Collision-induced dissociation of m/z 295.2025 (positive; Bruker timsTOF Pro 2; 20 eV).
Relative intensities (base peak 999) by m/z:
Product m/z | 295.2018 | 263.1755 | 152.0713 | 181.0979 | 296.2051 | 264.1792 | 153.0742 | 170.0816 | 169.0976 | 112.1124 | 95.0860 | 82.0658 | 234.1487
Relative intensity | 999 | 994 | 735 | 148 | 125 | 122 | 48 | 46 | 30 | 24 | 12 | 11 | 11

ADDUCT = [M+H]+
FORMULA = C16H26N2O3
SMILES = COC1CCN(C(=O)c2nc(C(C)C)oc2C)CC1(C)C
